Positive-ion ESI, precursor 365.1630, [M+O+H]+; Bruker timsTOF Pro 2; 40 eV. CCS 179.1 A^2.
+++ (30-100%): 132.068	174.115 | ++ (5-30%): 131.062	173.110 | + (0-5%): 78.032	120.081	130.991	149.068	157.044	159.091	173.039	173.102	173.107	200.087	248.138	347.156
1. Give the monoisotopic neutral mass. 348.1620
2. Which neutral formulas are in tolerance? C10H21FN10OS (+1.0 ppm), C17H24N4O2S (-3.4 ppm), C17H29FO2S2 (+4.3 ppm), C16H29ClN2O2S (-8.7 ppm), C10H26F2N6OS2 (+8.8 ppm); 57 CHNOPSFCl formulas within 10 ppm
3. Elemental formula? C17H24N4O2S
4. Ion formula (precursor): C17H25N4O3S+
5. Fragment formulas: 347.156 C17H23N4O2S+; 174.115 C11H14N2+; 173.107 C11H13N2+; 159.091 C10H11N2+; 132.068 C8H8N2+; 131.062 C8H7N2+; 130.991 C3H3N2O2S+; 120.081 C8H10N+
6. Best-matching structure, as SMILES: CC(C)N1Cc2cccc(NS(=O)(=O)c3cn(C(C)C)cn3)c2C1
